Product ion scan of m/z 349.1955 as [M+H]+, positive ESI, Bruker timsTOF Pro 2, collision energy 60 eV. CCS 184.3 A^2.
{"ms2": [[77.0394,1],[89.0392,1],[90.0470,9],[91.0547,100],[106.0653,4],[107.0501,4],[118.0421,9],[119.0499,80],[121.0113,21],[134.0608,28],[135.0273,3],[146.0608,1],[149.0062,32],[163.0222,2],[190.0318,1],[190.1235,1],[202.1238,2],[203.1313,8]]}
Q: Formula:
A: C19H28N2O2S
Q: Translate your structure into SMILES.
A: CC(C)(C)NC(=O)CSCc1cccc(C(=O)N2CCCCC2)c1
